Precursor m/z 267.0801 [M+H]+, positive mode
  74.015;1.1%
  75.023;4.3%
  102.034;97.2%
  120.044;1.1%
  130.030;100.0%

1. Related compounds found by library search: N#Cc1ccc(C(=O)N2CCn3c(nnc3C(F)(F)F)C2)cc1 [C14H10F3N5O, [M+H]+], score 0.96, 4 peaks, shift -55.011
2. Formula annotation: C12H14N2O3S
3. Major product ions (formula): 130.030 C8H4NO+, 102.034 C7H4N+, 75.023 C6H3+
4. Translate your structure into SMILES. CC(CS(C)(=O)=O)NC(=O)c1ccc(C#N)cc1
5. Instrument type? Bruker timsTOF Pro 2
6. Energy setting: 40 eV
7. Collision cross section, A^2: 160.2
